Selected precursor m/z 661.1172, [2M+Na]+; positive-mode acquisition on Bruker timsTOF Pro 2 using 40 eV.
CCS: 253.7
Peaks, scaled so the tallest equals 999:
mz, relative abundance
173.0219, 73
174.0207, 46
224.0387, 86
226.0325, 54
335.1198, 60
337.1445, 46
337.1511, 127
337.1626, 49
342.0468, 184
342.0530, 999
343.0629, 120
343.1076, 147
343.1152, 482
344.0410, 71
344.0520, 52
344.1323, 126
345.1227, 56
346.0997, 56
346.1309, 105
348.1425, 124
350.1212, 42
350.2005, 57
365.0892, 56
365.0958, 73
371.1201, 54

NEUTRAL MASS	319.0627
FORMULA	C14H13N3O4S
PRECURSOR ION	C28H26N6NaO8S2+
GROUPS	sulfonamide; benzene ring; furan
SMILES	Cc1ccc(C)c(S(=O)(=O)Nc2nnc(-c3ccco3)o2)c1
